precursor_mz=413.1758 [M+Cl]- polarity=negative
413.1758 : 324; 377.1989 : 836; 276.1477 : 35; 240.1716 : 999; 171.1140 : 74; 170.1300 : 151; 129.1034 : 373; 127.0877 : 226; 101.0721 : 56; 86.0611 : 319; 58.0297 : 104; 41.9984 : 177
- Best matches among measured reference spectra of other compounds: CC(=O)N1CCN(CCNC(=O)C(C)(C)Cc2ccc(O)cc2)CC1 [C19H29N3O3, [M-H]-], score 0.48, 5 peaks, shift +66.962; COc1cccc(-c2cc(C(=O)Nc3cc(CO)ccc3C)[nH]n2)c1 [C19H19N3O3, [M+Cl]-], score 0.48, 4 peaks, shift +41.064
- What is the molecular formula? C19H27FN4O3
- Which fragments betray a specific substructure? 41.9984 = cyanate
- What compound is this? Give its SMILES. O=C(NCCNC(=O)C(C)C)C1CCCN(C(=O)Nc2ccccc2F)C1
- Which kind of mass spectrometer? Orbitrap ID-X, MSn scans merged into one pseudo-MS2
- Which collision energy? NCE 15/20/40/60 merged
